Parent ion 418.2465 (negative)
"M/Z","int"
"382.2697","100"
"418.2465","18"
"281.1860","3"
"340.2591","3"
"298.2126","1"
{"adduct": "[M+Cl]-", "candidate_formulas": "C21H38FN3S (+0.1 ppm), C20H40ClF2NO (+1.2 ppm), C19H40F2NO2P (+1.6 ppm), C18H39F2N3OS (-2.8 ppm), C20H37N3O4 (-3.4 ppm); 11 CHNOPSFCl formulas within 5 ppm", "formula": "C20H37N3O4", "fragments": "382.2697 C20H36N3O4-; 281.1860 C15H25N2O3-", "neutral_losses": "ClH (hydrogen chloride) to 382.2697", "class": "Organic acids and derivatives > Carboxylic acids and derivatives > Amino acids, peptides, and analogues", "name": "Calpain inhibitor I", "smiles": "CC(C)CC(NC(C)=O)C(=O)NC(CC(C)C)C(=O)NC(C=O)CCCC", "instrument": "Orbitrap ID-X", "collision_energy": "NCE 20%"}
